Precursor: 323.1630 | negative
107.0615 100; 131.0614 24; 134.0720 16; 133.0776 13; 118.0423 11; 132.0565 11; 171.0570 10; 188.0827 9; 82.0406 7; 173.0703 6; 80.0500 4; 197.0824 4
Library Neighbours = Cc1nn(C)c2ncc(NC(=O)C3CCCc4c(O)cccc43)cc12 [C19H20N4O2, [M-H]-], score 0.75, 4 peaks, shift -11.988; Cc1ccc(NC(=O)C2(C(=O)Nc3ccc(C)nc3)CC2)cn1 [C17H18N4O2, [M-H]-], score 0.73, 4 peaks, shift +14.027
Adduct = [M-H]-
Neutral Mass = 324.1699
Candidate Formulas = C15H29ClO5 (-0.2 ppm), C9H22ClFN10 (+0.4 ppm), C17H20N6O (+1.3 ppm), C12H20F4N6 (+5.3 ppm), C16H24N2O5 (+5.4 ppm); 34 CHNOPSFCl formulas within 10 ppm
Formula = C17H20N6O
Fragments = 134.0720 C7H8N3-, 131.0614 C8H7N2-, 107.0615 C6H7N2-
Groups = tertiary amine, pyridine, piperidine, pyrimidine
Smiles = C(c1cc(=O)n2cc(C)ccc2n1)N1CCCCC1c1nnc[nH]1
Name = 7-methyl-2-{[2-(4H-1,2,4-triazol-3-yl)piperidin-1-yl]methyl}-4H-pyrido[1,2-a]pyrimidin-4-one
Instrument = Bruker timsTOF Pro 2
Collision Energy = 60 eV
Ccs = 188.9
